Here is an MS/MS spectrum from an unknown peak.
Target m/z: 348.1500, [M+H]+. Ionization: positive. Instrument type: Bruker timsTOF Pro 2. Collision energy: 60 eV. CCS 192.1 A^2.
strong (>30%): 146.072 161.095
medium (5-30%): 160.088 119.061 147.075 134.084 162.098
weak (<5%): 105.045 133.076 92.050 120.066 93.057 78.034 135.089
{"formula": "C16H21N5O2S", "smiles": "Cc1nc2cc(NS(=O)(=O)c3cn(CC(C)C)cn3)ccc2n1C"}
